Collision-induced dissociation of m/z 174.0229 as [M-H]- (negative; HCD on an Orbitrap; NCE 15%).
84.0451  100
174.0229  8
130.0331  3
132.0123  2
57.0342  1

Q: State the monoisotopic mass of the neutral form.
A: 175.0303
Q: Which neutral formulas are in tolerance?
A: C6H9NO3S (-0.8 ppm), C4H3F2N5O (-2.2 ppm), C7H2FN5 (+4.3 ppm)
Q: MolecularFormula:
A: C6H9NO3S
Q: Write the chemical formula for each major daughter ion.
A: 130.0331 C5H8NOS-, 84.0451 C4H6NO-
Q: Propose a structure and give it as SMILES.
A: CC(=O)N1CSCC1C(=O)O
